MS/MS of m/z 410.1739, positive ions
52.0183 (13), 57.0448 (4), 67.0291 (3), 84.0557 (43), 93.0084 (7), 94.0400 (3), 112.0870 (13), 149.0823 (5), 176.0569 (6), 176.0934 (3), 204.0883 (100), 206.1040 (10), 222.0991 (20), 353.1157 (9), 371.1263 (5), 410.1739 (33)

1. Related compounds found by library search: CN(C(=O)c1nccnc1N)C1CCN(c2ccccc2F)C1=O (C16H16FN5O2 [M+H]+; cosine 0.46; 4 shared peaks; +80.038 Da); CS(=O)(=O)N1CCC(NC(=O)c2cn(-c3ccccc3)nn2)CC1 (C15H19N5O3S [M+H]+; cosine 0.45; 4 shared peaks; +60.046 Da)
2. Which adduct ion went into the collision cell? [M+H]+
3. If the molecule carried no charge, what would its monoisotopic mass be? 409.1663
4. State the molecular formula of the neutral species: C20H20FN7O2
5. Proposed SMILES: CCN1Cc2c(ccc(F)c2C#N)OC(C)CNC(=O)c2c(N)nn3ccc1nc23
6. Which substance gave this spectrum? elzovantinib
7. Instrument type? Orbitrap ID-X, MSn scans merged into one pseudo-MS2
8. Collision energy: NCE 20/40/45/60 merged
